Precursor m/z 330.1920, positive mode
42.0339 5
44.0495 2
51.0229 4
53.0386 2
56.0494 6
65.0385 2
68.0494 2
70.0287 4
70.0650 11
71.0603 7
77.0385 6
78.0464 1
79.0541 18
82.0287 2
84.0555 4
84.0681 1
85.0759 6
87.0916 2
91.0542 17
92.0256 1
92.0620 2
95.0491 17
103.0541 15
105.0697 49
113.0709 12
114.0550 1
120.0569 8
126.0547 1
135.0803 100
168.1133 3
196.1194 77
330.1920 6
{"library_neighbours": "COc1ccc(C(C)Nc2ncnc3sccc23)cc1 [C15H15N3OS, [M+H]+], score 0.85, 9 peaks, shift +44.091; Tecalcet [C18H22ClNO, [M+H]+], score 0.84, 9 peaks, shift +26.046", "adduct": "[M+H]+", "neutral_mass": "329.1852", "candidate_formulas": "C14H27ClF3N3 (+0.5 ppm), C17H23N5O2 (-1.4 ppm), C9H25ClFN9O (-2.2 ppm), C12H23F4N5O (+2.6 ppm), C16H27NO6 (+2.7 ppm); 14 CHNOPSFCl formulas within 5 ppm", "formula": "C17H23N5O2", "fragments": "196.1194 C8H14N5O+, 135.0803 C9H11O+, 113.0709 C5H9N2O+, 105.0697 C8H9+, 103.0541 C8H7+, 95.0491 C6H7O+, 91.0542 C7H7+, 79.0541 C6H7+", "groups": "amide, methoxy, tertiary amine, benzene ring, piperazine", "smiles": "COc1cccc(C(C)N2CCN(C(=O)c3cnnn3C)CC2)c1", "instrument": "Orbitrap ID-X, MSn scans merged into one pseudo-MS2", "collision_energy": "NCE 15/20/30/40/60 merged"}
